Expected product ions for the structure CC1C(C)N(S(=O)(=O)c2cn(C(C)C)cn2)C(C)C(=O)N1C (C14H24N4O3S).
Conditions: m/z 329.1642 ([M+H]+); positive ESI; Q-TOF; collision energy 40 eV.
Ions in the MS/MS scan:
157.0436 100 C6H9N2OS+
114.9968 68 C3H3N2OS+
155.1188 65 C8H15N2O+
127.1240 27 C7H15N2+
173.0387 27
87.0023 21 C2H3N2S+
130.9916 15 C3H3N2O2S+
141.1031 13 C7H13N2O+
98.0612 7 C5H8NO+
96.0818 6 C6H10N+
190.0652 6
86.0976 5 C5H12N+
139.1237 5 C8H15N2+
113.0718 5
85.0895 4 C5H11N+
111.0923 3 C6H11N2+
109.0784 3
Collision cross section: 174.4
